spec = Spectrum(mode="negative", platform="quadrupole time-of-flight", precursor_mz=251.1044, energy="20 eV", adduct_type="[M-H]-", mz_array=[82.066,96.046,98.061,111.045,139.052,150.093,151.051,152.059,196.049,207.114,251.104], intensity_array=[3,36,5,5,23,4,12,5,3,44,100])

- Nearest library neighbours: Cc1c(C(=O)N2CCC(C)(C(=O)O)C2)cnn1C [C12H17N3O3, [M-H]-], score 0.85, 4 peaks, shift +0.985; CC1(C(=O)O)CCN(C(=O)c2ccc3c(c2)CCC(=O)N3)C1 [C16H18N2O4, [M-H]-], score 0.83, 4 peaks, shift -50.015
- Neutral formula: C12H16N2O4
- Formula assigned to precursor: C12H15N2O4-
- Which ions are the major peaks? 207.114 C11H15N2O2-; 196.049 C8H8N2O4-; 152.059 C7H8N2O2-; 151.051 C7H7N2O2-; 139.052 C6H7N2O2-; 111.045 C6H7O2-; 98.061 C5H8NO-; 96.046 C5H6NO-
- What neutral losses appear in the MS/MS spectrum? CO2 (carbon dioxide) to 207.114
- Give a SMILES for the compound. C=C(C)CC(NC(=O)c1c(C)noc1C)C(=O)O
